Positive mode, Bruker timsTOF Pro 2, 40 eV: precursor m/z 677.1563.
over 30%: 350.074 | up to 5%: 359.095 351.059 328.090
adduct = [2M+Na]+
formula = C14H12F3N3O3
precursor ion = C28H24F6N6NaO6+
rdbe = 9
